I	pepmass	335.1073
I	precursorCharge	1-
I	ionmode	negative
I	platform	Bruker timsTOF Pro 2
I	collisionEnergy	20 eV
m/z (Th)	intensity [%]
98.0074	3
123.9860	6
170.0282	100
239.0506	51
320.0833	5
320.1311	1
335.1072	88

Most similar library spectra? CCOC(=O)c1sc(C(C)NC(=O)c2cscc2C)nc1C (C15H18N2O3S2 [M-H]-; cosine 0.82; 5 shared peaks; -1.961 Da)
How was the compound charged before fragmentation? [M-H]-
Which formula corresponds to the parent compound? C16H20N2O4S
Formula, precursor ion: C16H19N2O4S-
Q: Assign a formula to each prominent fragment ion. 239.0506 C10H11N2O3S-, 170.0282 C7H8NO2S-, 123.9860 C5H2NOS-
Any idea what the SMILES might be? CCOC(=O)c1sc(C(C)NC(=O)c2ccc(CC)o2)nc1C
